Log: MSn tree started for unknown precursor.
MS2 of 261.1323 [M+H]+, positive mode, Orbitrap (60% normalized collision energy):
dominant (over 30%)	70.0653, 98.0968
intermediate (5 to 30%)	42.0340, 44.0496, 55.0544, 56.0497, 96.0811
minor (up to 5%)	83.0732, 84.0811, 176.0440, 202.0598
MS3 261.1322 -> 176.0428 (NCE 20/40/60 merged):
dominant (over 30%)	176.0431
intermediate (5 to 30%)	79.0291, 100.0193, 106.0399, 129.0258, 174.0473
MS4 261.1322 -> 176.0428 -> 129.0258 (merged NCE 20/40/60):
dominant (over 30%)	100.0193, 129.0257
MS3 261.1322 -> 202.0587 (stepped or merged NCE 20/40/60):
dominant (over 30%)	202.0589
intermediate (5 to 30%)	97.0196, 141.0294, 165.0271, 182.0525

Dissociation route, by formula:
C11H16F3N4+ -(C5H11N)-> C6H5F3N3+ -(CH2FN)-> C5H3F2N2+
C11H16F3N4+ -(C3H9N)-> C8H7F3N3+
{"formula": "C11H15F3N4", "smiles": "CN1CCCC1CNc1nccc(C(F)(F)F)n1"}
